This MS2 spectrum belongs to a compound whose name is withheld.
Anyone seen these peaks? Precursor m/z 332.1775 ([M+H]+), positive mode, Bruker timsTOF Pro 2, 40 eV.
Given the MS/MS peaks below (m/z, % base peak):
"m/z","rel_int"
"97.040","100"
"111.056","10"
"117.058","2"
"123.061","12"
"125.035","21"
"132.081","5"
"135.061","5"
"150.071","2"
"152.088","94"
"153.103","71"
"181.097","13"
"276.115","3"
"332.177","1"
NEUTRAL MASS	331.1696
FRAGMENTS	152.088 C9H11FN+; 125.035 C5H5N2O2+; 97.040 C4H5N2O+
FORMULA	C18H22FN3O2
RDBE	9
GROUPS	amide, benzene ring, pyrazole, aryl fluoride
SMILES	CC(C)Cn1[nH]c(CC(=O)N2CCc3ccc(F)cc3C2)cc1=O
